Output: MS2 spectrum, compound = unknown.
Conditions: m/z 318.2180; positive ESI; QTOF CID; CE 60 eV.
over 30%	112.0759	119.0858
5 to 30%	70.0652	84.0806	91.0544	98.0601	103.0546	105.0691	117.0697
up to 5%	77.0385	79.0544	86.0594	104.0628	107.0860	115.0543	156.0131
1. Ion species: [M+H]+
2. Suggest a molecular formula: C18H27N3O2
3. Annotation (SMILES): Cc1cc(C)cc(CC(C)NC(=O)NC2CCC(=O)N(C)C2)c1
